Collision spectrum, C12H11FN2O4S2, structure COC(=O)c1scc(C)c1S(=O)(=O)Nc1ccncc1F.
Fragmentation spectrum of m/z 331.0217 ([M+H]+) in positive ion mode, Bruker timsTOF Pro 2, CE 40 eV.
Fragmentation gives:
strong (>30%): 97.0330 139.0307 139.9932 [C6H4O2S+] 235.0341 298.9961 [C11H8FN2O3S2+]
medium (5-30%): 97.0113 159.0029 [C5H4FN2OS+] 185.9684 202.0542 218.9784 [C7H7O4S2+] 220.0105
CCS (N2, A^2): 170.4
